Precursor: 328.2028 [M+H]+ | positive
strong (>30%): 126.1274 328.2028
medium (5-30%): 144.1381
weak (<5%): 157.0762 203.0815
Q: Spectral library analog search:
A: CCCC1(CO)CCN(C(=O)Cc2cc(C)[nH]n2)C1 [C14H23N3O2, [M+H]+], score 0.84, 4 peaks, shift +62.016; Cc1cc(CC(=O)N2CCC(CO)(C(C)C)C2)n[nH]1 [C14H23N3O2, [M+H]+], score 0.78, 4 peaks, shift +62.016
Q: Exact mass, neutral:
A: 327.1947
Q: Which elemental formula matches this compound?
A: C19H25N3O2
Q: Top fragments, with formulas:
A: 203.0815 C11H11N2O2+; 144.1381 C8H18NO+; 126.1274 C8H16N+
Q: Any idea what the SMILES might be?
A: CCC1(CO)CCN(C(=O)Cc2ccn(-c3ccccc3)n2)CC1
Q: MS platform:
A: Orbitrap ID-X
Q: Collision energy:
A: 20% (normalized)
